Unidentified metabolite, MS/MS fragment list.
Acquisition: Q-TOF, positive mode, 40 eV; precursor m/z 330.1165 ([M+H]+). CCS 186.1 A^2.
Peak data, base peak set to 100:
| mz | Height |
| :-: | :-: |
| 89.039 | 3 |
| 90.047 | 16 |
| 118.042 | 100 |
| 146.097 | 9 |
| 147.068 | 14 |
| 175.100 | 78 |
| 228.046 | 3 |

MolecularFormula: C18H19NO3S. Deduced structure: c1(CS(=O)(=O)c2ccc(C)cc2)ccc(C(=O)N2CCC2)cc1.
